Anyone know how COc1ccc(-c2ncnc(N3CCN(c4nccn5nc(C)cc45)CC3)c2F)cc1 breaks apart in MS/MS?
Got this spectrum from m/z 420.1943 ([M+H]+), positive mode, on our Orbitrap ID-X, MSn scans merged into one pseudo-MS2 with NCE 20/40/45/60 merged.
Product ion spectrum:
> 91.029 ... 3
> 105.045 ... 6
> 132.055 ... 7 C7H6N3+
> 150.066 ... 8
> 173.082 ... 4 C9H9N4+
> 175.098 ... 37 C9H11N4+
> 186.090 ... 3
> 201.113 ... 100 C11H13N4+
> 203.085 ... 20
> 231.080 ... 7
> 246.104 ... 37 C13H13FN3O+
> 420.194 ... 45 C22H23FN7O+
